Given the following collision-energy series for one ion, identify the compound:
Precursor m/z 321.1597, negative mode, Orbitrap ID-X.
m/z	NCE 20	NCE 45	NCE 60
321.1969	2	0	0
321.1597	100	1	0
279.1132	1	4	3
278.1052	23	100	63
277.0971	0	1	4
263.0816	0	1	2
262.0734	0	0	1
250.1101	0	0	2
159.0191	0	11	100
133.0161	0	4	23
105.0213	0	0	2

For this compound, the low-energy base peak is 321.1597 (C20H21N2O2-) and the high-energy base peak is 159.0191 (C8H3N2O2-).
- State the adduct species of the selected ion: [M-H]-
- Which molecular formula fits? C20H22N2O2
- SMILES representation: CC(C)c1ccc(-c2nc(=O)n(C(C)C)c3ccc(O)cc23)cc1
